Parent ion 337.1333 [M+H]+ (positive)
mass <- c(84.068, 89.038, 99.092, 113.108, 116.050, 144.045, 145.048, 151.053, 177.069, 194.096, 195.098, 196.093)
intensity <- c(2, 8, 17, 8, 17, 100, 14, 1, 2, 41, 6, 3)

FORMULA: C15H20N4O3S
SMILES: NS(=O)(=O)CCN1CCN(C(=O)c2cc3ccccc3[nH]2)CC1
INSTRUMENT: Bruker timsTOF Pro 2
COLLISION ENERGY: 40 eV
CCS: 185.5
